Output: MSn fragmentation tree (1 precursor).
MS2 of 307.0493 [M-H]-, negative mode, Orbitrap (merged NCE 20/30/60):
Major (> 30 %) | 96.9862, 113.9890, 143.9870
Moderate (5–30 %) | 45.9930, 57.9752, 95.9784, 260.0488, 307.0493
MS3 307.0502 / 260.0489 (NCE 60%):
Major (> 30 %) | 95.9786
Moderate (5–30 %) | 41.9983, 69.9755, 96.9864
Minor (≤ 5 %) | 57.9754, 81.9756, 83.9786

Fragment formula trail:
C12H11N4O4S-, minus HNO2 gives C12H10N3O2S-
{"formula": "C12H12N4O4S", "class": "Organoheterocyclic compounds > Azoles > Thiazoles", "smiles": "COc1ccc(CNC(=O)Nc2ncc([N+](=O)[O-])s2)cc1", "name": "AR-A014418"}
